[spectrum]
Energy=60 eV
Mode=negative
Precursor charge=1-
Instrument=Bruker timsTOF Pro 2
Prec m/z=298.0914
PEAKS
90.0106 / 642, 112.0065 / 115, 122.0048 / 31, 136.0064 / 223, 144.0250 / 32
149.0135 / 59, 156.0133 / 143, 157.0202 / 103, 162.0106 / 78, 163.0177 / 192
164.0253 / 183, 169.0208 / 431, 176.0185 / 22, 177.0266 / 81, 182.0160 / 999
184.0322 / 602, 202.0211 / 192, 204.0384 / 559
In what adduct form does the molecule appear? [M-H]-. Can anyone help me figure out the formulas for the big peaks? 204.0384 C10H4F2N3-, 202.0211 C10H2F2N3-, 184.0322 C10H3FN3-, 182.0160 C10HFN3-, 169.0208 C10H2FN2-. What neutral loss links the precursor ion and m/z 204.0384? C5H6N2. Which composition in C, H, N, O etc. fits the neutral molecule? C15H11F2N5. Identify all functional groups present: nitrile; benzene ring; pyridine; pyrazole; aryl fluoride. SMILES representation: Cn1cc(CNc2c(C#N)cnc3c(F)cc(F)cc23)cn1.
